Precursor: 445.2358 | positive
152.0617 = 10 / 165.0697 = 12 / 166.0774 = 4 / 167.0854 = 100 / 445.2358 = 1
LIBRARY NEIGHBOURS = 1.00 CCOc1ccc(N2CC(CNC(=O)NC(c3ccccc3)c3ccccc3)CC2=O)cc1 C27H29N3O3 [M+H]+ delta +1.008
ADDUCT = [M+H]+
FORMULA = C25H28N6O2
FRAGMENTS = 167.0854 C13H11+, 166.0774 C13H10+, 165.0697 C13H9+
SMILES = [nH]1c(CN2CCN(C(c3ccccc3)c3ccccc3)CC2)nc2c1c(=O)n(C)c(=O)n2C
INSTRUMENT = Orbitrap ID-X
COLLISION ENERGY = NCE 15/20/60 merged
